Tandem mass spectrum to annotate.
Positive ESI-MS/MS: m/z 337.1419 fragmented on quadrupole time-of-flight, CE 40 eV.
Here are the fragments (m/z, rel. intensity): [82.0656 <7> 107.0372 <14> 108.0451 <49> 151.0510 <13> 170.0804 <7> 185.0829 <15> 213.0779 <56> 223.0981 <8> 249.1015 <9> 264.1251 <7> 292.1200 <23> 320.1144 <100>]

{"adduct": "[M+H]+", "neutral_losses": "H3N (ammonia) to 320.1144", "formula": "C17H16N6O2", "smiles": "c1cc(NC(=O)c2cc(C(N)=O)cn2C)ccc1Nc1ncccn1"}
